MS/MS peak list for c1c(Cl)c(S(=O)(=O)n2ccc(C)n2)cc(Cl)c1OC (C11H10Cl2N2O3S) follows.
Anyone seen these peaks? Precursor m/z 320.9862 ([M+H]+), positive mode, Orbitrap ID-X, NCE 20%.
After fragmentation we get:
No.	M/Z	abundance
1	158.013	0.04
2	174.971	0.05
3	190.966	0.23
4	192.981	0.10
5	202.977	0.04
6	238.933	1.00
7	320.986	0.05
